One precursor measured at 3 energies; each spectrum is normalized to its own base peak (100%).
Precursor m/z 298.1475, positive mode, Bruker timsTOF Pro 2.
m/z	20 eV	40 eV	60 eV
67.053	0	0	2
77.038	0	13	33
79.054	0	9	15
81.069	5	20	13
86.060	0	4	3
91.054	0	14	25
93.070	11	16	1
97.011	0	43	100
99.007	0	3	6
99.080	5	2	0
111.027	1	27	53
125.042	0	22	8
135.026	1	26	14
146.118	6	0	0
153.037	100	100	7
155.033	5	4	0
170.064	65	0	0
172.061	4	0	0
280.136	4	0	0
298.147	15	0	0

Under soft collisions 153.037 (C8H9OS+) leads; under hard collisions 97.011 (C5H5S+) leads.
PRECURSOR_TYPE: [M+H]+. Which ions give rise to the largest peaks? 170.064 C8H12NOS+; 153.037 C8H9OS+; 135.026 C8H7S+; 125.042 C7H9S+; 111.027 C6H7S+; 97.011 C5H5S+; 93.070 C7H9+; 91.054 C7H7+. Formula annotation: C15H23NO3S. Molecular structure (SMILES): O=C(CCCc1cccs1)NC1(CCO)CCOCC1.
